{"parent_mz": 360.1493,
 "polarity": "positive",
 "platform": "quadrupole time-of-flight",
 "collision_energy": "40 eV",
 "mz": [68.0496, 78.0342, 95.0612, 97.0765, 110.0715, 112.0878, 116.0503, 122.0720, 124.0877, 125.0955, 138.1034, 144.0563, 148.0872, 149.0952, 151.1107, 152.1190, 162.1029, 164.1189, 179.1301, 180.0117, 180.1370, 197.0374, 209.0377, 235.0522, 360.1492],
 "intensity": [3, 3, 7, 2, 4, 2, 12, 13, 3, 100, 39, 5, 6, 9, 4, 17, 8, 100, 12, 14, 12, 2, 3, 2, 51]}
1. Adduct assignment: [M+H]+
2. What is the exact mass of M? 359.1416
3. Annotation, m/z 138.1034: C7H12N3+
4. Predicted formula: C17H21N5O2S
5. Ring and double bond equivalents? 10
6. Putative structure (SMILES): Cc1cccc(S(=O)(=O)NC2CCc3nnc(C(C)C)n3C2)c1C#N
